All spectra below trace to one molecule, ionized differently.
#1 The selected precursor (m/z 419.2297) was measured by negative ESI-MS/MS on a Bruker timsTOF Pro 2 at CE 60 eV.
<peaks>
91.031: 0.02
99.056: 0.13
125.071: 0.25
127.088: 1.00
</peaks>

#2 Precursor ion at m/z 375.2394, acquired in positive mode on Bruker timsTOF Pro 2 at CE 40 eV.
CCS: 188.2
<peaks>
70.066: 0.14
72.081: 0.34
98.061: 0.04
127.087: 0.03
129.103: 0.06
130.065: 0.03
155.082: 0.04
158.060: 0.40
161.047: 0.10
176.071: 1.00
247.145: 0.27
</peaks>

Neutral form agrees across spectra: 374.2315 from 419.2297 as [M+HCOO]-, 374.2321 from 375.2394 as [M+H]+.
Based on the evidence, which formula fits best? C20H30N4O3. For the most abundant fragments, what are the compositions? from the [M+HCOO]- precursor, 127.088 C6H11N2O-; 125.071 C6H9N2O-; 99.056 C4H7N2O-. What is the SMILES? c1(C(CNC(=O)N2CCCC2C(=O)NC)N2CCCC2)cccc(OC)c1. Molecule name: N1-[2-(3-methoxyphenyl)-2-(pyrrolidin-1-yl)ethyl]-N2-methylpyrrolidine-1,2-dicarboxamide.
